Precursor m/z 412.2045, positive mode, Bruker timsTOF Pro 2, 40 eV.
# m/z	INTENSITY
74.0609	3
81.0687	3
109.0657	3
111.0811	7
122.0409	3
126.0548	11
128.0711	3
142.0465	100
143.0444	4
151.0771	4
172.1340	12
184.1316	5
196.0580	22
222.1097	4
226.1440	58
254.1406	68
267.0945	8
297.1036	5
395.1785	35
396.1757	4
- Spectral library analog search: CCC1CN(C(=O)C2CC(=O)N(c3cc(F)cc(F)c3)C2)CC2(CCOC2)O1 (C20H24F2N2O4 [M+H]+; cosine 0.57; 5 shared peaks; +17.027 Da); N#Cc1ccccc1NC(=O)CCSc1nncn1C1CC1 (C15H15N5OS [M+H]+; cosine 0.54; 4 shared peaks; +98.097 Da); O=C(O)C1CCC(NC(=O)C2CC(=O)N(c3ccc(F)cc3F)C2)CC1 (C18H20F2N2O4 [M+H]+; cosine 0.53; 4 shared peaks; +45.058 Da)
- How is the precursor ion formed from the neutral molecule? [M+NH4]+
- Which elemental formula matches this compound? C20H24F2N2O4
- What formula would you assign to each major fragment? 254.1406 C13H20NO4+, 226.1440 C12H20NO3+, 142.0465 C7H6F2N+
- What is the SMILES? O=C(C1CC(=O)N(c2c(F)cccc2F)C1)N1CCOCC2(CCOCC2)C1
